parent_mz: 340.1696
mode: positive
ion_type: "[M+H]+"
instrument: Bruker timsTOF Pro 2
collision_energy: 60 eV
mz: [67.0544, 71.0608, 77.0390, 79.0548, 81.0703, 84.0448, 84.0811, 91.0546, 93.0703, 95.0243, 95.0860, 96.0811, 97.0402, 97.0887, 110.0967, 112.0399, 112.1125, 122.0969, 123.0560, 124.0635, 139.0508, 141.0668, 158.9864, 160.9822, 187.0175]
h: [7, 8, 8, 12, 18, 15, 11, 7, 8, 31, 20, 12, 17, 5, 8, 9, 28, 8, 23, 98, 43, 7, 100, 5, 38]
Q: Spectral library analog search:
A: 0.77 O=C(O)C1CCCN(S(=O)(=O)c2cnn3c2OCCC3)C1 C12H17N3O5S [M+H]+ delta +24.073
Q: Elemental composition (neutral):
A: C16H25N3O3S
Q: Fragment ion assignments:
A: 187.0175 C6H7N2O3S+; 158.9864 C4H3N2O3S+; 124.0635 C6H8N2O+; 112.1125 C7H14N+; 95.0243 C4H3N2O+
Q: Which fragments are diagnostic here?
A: 84.0811 = tetrahydropyridinium (piperidine type)
Q: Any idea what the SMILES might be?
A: C=CCC1N(S(=O)(=O)c2cnn3c2OCCC3)CCCC1(C)C
